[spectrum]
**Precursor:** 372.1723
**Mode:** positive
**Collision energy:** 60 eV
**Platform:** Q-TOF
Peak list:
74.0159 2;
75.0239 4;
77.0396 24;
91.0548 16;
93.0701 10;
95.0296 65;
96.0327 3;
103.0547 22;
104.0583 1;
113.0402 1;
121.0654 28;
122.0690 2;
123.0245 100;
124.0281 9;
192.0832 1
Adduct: [M+H]+
Fragments: 123.0245 C7H4FO+, 103.0547 C8H7+, 95.0296 C6H4F+
Diagnostic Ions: 91.0548 = benzyl/tropylium
Formula: C20H22FN3O3
Groups: amide; phenol; urea; benzene ring; piperazine; aryl fluoride
Smiles: O=C(NC(C)c1cccc(O)c1)N1CCN(C(=O)c2cccc(F)c2)CC1
